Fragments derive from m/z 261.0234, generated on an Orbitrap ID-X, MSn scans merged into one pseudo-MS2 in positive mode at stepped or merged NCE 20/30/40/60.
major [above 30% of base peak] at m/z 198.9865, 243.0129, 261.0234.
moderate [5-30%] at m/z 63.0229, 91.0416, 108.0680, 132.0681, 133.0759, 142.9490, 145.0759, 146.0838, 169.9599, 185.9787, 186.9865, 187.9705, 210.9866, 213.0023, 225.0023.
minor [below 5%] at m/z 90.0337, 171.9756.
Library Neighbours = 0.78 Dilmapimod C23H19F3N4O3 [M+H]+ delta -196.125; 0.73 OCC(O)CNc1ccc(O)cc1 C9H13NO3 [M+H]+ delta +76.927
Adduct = [M+H]+
Formula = C9H13BrN2O2
Precursor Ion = C9H14BrN2O2+
Neutral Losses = H2O (water) to 243.0129; H4O2 (two waters) to 225.0023
Rdbe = 4
Smiles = c1cc(Br)c(C)nc1NC(CO)CO
